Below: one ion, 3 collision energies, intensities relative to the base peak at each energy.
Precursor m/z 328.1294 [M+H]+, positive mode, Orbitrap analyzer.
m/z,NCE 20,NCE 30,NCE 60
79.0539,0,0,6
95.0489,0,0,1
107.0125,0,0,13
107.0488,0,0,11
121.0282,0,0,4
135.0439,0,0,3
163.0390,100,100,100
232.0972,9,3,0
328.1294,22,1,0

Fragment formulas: 163.0390 C9H7O3+, 107.0488 C7H7O+, 107.0125 C6H3O2+. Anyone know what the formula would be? C17H17N3O4. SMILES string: O=C(c1cccc2c1OCCO2)N1CCC(Oc2cnccn2)C1.
